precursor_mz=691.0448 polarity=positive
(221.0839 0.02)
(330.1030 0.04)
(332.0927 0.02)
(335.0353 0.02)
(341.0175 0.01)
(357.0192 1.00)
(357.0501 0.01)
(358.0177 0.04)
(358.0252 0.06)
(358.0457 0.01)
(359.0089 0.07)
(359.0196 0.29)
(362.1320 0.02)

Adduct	[2M+Na]+
Formula	C14H11ClN4O2S
Instrument	Bruker timsTOF Pro 2
Collision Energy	20/40/60 eV combined
Ccs	244.1
